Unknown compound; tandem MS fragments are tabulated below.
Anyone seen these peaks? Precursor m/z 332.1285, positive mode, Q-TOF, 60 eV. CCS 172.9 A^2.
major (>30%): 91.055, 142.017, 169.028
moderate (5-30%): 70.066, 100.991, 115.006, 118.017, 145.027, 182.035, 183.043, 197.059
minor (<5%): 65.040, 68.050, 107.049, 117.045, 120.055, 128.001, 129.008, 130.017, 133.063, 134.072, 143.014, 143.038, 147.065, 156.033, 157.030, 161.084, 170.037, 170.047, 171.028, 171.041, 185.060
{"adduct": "[M+H]+", "formula": "C16H18ClN5O", "smiles": "Nc1ncnc(NC2CCN(C(=O)Cc3ccccc3)C2)c1Cl"}
